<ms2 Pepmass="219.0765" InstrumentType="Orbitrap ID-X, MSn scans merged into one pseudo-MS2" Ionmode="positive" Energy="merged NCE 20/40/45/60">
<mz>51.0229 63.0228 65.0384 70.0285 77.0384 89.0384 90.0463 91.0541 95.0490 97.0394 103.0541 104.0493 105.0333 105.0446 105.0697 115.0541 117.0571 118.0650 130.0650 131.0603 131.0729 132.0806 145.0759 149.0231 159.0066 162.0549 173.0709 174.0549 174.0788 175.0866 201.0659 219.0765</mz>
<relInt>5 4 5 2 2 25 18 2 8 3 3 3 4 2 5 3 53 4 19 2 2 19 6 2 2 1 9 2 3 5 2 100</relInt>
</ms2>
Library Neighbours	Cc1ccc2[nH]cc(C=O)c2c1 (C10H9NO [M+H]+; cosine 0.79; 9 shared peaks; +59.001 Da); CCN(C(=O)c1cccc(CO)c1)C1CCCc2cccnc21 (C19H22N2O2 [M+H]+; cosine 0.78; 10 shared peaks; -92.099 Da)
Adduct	[M+H]+
Neutral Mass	218.0691
Candidate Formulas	C11H10N2O3 (+0.4 ppm), C9H12F2N2S (+1.4 ppm), C6H13F3N2OS (-3.9 ppm), C7H14F3O2P (+4.0 ppm), C8H11FN2O4 (-4.9 ppm); 7 CHNOPSFCl formulas within 5 ppm
Formula	C11H10N2O3
Fragments	175.0866 C10H11N2O+, 173.0709 C10H9N2O+, 145.0759 C9H9N2+, 95.0490 C6H7O+, 89.0384 C7H5+
Name	4-(5-methyl-2-oxo-2,3-dihydro-1H-imidazol-1-yl)benzoic acid
Smiles	Cc1c[nH]c(=O)n1-c1ccc(C(=O)O)cc1
